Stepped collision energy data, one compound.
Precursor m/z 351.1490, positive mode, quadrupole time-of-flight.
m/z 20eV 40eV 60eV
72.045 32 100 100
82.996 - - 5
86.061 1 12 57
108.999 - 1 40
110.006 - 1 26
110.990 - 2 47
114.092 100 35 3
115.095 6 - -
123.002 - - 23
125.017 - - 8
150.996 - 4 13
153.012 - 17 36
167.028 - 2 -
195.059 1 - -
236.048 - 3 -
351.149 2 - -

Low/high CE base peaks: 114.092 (C6H12NO+) / 72.045 (C3H6NO+).
adduct	[M+H]+
formula	C16H22N4O3S
name	N-ethyl-N-(propan-2-yl)-3-[5-(thiophen-2-yl)-1,3,4-oxadiazol-2-yl]morpholine-4-carboxamide
smiles	C(C)N(C(=O)N1CCOCC1c1nnc(-c2cccs2)o1)C(C)C
